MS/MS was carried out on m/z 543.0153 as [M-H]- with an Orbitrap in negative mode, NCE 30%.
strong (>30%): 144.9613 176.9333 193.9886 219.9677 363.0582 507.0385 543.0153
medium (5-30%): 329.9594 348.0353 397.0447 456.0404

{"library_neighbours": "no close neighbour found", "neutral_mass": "544.0238", "formula": "C23H17Cl2F3N2O4S", "precursor_ion": "C23H16Cl2F3N2O4S-", "fragments": "507.0385 C23H15ClF3N2O4S-; 219.9677 C7HF3NO2S-; 176.9333 C6H3Cl2S-; 144.9613 C6H3Cl2-", "smiles": "c1(=O)[nH]c(C(F)(F)F)cc(Sc2c(Cl)cccc2Cl)c1C(=O)N1Cc2cc(OC)c(OC)cc2C1"}
